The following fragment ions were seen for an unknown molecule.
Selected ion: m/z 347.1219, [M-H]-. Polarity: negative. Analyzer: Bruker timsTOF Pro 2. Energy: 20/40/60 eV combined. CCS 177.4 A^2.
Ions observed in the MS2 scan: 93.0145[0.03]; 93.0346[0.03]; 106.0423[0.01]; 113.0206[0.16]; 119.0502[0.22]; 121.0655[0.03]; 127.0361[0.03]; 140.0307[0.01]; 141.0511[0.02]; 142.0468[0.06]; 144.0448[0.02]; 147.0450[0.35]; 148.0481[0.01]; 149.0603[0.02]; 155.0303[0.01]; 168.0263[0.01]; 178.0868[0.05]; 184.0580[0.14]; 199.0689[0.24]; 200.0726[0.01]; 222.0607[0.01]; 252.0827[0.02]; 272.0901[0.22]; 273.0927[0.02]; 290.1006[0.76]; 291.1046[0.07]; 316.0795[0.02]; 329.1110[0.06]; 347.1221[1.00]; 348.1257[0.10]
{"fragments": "290.1006 C16H14F2NO2-; 272.0901 C16H12F2NO-; 199.0689 C9H9F2N2O-; 147.0450 C9H7O2-; 119.0502 C8H7O-", "formula": "C18H18F2N2O3", "groups": "amide, phenol, benzene ring, aryl fluoride", "smiles": "c1cc(F)c(F)cc1C(NC(=O)CCc1ccccc1O)C(=O)NC"}
